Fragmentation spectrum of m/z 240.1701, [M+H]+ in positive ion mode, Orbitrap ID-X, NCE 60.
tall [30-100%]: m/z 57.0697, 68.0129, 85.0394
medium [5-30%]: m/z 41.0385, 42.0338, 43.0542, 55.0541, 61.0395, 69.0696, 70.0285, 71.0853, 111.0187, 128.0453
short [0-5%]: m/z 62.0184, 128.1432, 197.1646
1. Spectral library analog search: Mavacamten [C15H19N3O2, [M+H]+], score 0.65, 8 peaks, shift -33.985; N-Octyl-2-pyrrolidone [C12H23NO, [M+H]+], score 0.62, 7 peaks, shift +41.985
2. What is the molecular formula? C12H21N3O2
3. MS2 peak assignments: 128.0453 C4H6N3O2+; 85.0394 C3H5N2O+; 71.0853 C5H11+; 57.0697 C4H9+; 41.0385 C3H5+
4. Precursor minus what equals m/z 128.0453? C8H16
5. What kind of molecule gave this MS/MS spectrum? Pyrimidines and pyrimidine derivatives
6. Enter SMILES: CCCCCCCCNc1cc(=O)[nH]c(=O)[nH]1
